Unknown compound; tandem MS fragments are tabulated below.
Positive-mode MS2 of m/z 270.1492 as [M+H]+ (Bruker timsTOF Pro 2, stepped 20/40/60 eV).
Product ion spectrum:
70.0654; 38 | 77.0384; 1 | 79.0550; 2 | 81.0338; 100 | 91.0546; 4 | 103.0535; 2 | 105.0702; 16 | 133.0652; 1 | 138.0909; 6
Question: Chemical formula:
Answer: C17H19NO2
Question: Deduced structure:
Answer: c1ccccc1CCC(=O)N(Cc1ccco1)C1CC1
